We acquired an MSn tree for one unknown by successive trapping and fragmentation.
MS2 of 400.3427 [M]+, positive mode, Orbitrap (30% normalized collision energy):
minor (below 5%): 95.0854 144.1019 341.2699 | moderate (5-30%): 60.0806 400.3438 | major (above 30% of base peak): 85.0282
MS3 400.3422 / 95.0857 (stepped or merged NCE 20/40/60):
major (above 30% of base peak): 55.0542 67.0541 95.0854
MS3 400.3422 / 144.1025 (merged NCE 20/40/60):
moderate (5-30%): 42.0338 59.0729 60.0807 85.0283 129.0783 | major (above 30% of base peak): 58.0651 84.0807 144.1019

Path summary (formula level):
C23H46NO4+, minus C16H35NO4 gives C7H11+
C23H46NO4+, minus C16H32O2 gives C7H14NO2+
1. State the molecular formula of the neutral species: C23H46NO4+
2. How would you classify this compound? Fatty acid esters
3. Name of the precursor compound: L-Palmitoylcarnitine
4. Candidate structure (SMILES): CCCCCCCCCCCCCCCC(=O)OC(CC(=O)O)C[N+](C)(C)C
5. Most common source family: Hominidae
